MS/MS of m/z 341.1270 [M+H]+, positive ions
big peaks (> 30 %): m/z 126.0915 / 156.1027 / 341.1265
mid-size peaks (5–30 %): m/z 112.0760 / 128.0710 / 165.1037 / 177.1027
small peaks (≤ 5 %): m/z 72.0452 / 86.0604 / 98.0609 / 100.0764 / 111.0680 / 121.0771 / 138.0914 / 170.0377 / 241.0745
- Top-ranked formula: C16H21ClN2O4
- Hallmark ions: 100.0764 = methylene-morpholinium
- SMILES: COc1ccc(NC(=O)CN2CCOC3COCCC32)cc1Cl
- Which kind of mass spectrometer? Bruker timsTOF Pro 2
- Collision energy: 20/40/60 eV combined
- Collision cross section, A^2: 183.8
